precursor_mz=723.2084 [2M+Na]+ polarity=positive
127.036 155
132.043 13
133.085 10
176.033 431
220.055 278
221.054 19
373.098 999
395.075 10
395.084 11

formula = C17H16F2N2O4
smiles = O=C(O)CCN(Cc1cccc(F)c1F)C(=O)c1cc(C2CC2)on1
instrument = Bruker timsTOF Pro 2
collision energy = 60 eV
ccs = 261.8
